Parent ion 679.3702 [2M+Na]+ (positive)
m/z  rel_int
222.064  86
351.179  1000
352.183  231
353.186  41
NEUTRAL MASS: 328.1899
FORMULA: C18H24N4O2
FRAGMENTS: 351.179 C18H24N4NaO2+, 222.064 C11H9N3NaO+
SMILES: Cc1cc(NC(=O)N2CC(C)(C)OCC2C)nn1-c1ccccc1
INSTRUMENT: Bruker timsTOF Pro 2
COLLISION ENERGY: 40 eV
CCS: 262.4
